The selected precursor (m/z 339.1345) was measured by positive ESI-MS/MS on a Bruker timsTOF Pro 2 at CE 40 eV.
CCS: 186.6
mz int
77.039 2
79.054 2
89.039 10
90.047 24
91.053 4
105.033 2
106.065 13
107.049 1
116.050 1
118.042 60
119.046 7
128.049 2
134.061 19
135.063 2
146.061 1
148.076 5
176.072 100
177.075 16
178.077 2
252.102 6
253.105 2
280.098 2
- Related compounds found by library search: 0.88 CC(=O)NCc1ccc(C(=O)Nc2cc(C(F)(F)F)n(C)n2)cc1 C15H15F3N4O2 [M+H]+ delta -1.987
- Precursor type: [M+H]+
- Formula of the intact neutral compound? C19H18N2O4
- What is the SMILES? CC(=O)NCc1ccc(C(=O)N2CCc3cc(C(=O)O)ccc32)cc1
